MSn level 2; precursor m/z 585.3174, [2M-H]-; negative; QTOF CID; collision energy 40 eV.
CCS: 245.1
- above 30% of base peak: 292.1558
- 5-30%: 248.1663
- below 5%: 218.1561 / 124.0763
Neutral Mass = 293.1627
Formula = C16H23NO4
Precursor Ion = C32H45N2O8-
Smiles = O=C(O)C1CN(C(=O)C2CCC3CC32)CC1C1CCOC1
Name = (3RS,4RS)-1-[(1RS&,2SR&,5SR&)-bicyclo[3.1.0]hexane-2-carbonyl]-4-(oxolan-3-yl)pyrrolidine-3-carboxylic acid
